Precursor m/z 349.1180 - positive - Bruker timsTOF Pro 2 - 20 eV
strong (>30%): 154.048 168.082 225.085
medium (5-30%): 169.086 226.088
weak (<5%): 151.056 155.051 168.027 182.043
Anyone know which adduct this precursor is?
[M+H]+
Elemental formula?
C15H16F4N2O3
Can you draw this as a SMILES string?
CC(C)(NC(=O)C(F)(F)F)C(=O)N1CCOc2cccc(F)c2C1
